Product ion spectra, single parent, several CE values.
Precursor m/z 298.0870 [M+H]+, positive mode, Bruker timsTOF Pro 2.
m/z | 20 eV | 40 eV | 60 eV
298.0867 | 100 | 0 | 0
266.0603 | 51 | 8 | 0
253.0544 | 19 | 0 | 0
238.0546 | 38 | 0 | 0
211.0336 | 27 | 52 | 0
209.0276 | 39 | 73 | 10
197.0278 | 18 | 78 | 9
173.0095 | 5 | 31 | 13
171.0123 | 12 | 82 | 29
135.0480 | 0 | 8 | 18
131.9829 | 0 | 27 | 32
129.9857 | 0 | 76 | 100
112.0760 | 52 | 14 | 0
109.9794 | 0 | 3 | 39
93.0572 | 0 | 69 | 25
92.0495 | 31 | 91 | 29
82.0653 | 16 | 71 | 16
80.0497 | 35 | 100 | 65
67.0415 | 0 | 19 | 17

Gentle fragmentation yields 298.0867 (C12H14ClFN5O+) as the main ion, while stronger fragmentation makes 129.9857 (C5H2ClFN+) the main ion.
Annotate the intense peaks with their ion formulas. 266.0603 C11H10ClFN5+, 209.0276 C10H7ClFN2+, 197.0278 C9H7ClFN2+, 171.0123 C7H5ClFN2+, 129.9857 C5H2ClFN+, 109.9794 C5HClN+, 82.0653 C5H8N+, 80.0497 C5H6N+. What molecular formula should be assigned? C12H13ClFN5O. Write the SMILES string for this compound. COC1CN(c2ncc(Cl)cc2F)CC1c1c[nH]nn1.
